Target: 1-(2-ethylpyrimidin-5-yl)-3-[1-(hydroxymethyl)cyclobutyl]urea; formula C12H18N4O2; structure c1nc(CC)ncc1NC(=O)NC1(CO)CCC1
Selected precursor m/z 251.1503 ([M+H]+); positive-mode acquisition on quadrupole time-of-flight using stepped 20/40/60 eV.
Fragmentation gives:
69.0447 2 C3H5N2+
80.0369 4 C4H4N2+
81.0445 2 C4H5N2+
82.0525 6 C4H6N2+
95.0605 5 C5H7N2+
97.0764 7 C5H9N2+
102.0917 8 C5H12NO+
107.0605 4 C6H7N2+
109.0638 10
122.0714 4 C6H8N3+
124.0874 30 C6H10N3+
135.0431 12
150.0668 100 C7H8N3O+
251.1508 15 C12H19N4O2+
